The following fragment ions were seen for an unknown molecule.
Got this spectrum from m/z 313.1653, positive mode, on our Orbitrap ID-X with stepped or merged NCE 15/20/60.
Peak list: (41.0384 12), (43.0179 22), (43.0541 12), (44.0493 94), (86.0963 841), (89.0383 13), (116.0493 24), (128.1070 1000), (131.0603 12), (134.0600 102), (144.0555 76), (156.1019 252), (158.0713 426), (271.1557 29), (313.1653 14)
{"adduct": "[M+H]+", "formula": "C17H20N4O2", "smiles": "CC(=O)NC(CC(C)C)c1nc(-c2ccc3[nH]ccc3c2)no1"}
